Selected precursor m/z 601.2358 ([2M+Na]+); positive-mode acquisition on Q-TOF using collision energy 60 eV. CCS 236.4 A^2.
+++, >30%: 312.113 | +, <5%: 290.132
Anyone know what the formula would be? C15H16FN3O2
Number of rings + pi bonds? 9
